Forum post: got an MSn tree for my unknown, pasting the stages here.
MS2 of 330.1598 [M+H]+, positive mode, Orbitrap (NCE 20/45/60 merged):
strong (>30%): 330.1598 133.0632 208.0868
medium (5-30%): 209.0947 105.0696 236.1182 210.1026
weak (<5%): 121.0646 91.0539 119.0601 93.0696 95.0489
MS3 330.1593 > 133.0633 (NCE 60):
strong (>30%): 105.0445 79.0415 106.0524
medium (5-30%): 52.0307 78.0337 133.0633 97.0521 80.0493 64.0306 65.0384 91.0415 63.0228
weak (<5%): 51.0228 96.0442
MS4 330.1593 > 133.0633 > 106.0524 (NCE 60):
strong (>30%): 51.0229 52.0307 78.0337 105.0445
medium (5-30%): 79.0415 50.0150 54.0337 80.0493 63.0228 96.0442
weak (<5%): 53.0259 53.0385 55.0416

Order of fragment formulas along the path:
C21H20N3O+ -(C14H13O)-> C7H7N3+ -(CHN)-> C6H6N2+
Anyone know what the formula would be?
C21H19N3O
Proposed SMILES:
c1ccc(Nc2nc3ccccc3n2CCOc2ccccc2)cc1
